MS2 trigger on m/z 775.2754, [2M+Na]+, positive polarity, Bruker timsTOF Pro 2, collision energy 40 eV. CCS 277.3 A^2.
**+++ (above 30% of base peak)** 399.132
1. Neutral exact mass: 376.1423
2. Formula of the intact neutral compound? C22H20N2O4
3. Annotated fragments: 399.132 C22H20N2NaO4+
